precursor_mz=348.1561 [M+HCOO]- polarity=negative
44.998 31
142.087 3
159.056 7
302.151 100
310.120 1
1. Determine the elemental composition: C16H21N3O3
2. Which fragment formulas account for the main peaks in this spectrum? 302.151 C16H20N3O3-; 159.056 C9H7N2O-
3. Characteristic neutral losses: CH2O2 (formic acid from the adduct) to 302.151
4. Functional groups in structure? amide, alcohol, benzene ring
5. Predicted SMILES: CCC(C)C(CO)NC(=O)c1nn(C)c(=O)c2ccccc12
6. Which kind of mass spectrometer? Orbitrap ID-X
7. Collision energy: NCE 15%
